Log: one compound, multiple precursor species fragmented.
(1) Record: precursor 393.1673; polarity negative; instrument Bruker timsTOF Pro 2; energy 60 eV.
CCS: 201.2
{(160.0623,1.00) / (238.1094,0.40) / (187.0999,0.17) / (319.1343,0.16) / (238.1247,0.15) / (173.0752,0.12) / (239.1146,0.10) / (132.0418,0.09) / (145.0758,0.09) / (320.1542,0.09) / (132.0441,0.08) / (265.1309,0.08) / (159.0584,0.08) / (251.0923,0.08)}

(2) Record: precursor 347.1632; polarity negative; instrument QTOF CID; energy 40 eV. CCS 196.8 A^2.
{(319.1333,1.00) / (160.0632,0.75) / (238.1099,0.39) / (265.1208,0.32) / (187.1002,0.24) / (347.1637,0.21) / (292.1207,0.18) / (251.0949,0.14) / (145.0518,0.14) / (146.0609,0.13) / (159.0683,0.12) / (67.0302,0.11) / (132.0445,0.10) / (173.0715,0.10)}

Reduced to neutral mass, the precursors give 348.1691 from 393.1673 as [M+HCOO]-, 348.1705 from 347.1632 as [M-H]-.
formula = C19H20N6O
fragments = from the [M-H]- precursor, 319.1333 C17H15N6O-; 292.1207 C16H14N5O-; 265.1208 C14H13N6-; 251.0949 C14H11N4O-; 160.0632 C7H6N5-
smiles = c1(CNc2cncc(-n3cccn3)n2)cccc(NC(=O)C2CCC2)c1
